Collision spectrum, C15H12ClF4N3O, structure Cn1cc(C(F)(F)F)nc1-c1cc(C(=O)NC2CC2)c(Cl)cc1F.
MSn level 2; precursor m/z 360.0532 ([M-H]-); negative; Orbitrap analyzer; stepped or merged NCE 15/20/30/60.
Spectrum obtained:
257.008 10
275.019 28
277.015 100
360.052 15 C15H11ClF4N3O-
